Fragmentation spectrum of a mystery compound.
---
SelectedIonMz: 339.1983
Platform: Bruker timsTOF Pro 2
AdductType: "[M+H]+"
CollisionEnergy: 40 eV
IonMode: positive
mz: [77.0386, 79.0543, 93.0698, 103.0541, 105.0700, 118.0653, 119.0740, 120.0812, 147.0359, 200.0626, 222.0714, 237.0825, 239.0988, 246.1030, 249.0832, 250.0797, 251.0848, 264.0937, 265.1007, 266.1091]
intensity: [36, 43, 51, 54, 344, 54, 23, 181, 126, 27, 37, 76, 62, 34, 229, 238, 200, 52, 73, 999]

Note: [M+H]+ assumed; M = 339.1983 - 1.0073 = 338.1910 Da.
Q: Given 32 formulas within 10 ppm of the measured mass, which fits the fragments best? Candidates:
C14H31ClN4OS +0.9 ppm, 68%
C20H23FN4 +1.0 ppm, 74%
C10H21F3N10 +2.2 ppm, 66%
C15H26N6OS +6.3 ppm, 76%
Parsimony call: C20H23FN4 (+1.0 ppm, RDBE 11) beats C15H26N6OS, which covers the fragments equally but needs more heteroatom kinds.
Which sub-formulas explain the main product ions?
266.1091 C16H13FN3+, loss of diethylamine (C4H11N)
250.0797 C15H9FN3+, loss of C5H15N
249.0832 C16H10FN2+, loss of C4H14N2
120.0812 C8H10N+, loss of C12H14FN3
105.0700 C8H9+, loss of C12H15FN4
Observed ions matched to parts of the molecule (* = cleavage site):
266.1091 *Cc1cccc(CNc2ncnc3ccc(F)cc23)c1
250.0797 *c1cccc(CNc2ncnc3ccc(F)cc23)c1
120.0812 *Cc1cccc(CN*)c1
105.0700 *Cc1cccc(C*)c1
Compound: N-({3-[(diethylamino)methyl]phenyl}methyl)-6-fluoroquinazolin-4-amine. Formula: C20H23FN4. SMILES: CCN(CC)Cc1cccc(CNc2ncnc3ccc(F)cc23)c1.
